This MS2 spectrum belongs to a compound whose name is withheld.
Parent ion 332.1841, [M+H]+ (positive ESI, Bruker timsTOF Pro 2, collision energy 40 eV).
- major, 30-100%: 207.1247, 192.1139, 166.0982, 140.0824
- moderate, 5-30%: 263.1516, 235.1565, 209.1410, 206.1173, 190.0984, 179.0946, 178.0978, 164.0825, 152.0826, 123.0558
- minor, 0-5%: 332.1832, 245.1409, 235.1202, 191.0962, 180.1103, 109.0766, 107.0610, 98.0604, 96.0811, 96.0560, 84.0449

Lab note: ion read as [M+H]+, so M = 332.1841 - 1.0073 = 331.1768 Da.
Of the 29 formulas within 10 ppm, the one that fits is C15H21N7O2 (+3.5 ppm, RDBE 9).
Peak-by-peak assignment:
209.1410 C10H17N4O+, loss of C5H5N3O
207.1247 C10H15N4O+, loss of C5H7N3O
192.1139 C10H14N3O+, loss of C5H8N4O
166.0982 C8H12N3O+, loss of C7H10N4O
140.0824 C6H10N3O+, loss of C9H12N4O
Bond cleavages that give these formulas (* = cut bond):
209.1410 *N1CCN(c2nc(C)cc(OC)n2)CC1
207.1247 *N1CCN(c2nc(C)cc(OC)n2)CC1
192.1139 *CCN(CC*)c1nc(C)cc(OC)n1
140.0824 *N(*)c1nc(C)cc(OC)n1
Record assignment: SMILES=COc1cc(C)nc(N2CCN(C(=O)C(C)n3cncn3)CC2)n1; formula=C15H21N7O2
